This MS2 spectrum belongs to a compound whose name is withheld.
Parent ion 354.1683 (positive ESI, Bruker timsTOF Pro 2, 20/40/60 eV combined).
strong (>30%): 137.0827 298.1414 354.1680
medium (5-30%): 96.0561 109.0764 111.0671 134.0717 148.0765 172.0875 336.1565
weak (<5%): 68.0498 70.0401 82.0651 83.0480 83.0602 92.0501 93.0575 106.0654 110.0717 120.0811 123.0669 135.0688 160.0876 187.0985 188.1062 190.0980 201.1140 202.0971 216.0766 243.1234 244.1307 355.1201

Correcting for [M+H]+, the parent compound comes out at 354.1683 - 1.0073 = 353.1610 Da.
Formula: C17H19N7O2, +2.8 ppm, RDBE 12 (one of 51 candidates at 10 ppm).
Consistent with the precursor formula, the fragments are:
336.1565 C17H18N7O+, loss of water (H2O)
298.1414 C14H16N7O+, loss of C3H4O
172.0875 C10H10N3+, loss of C7H10N4O2
148.0765 C9H10NO+, loss of C8H10N6O
137.0827 C6H9N4+, loss of C11H11N3O2
134.0717 C7H8N3+, loss of C10H12N4O2
96.0561 C4H6N3+, loss of C13H14N4O2
The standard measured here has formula C17H19N7O2 and structure CCC(=O)Nc1cccc(-c2noc(C3Cn4cnnc4CN3C)n2)c1.
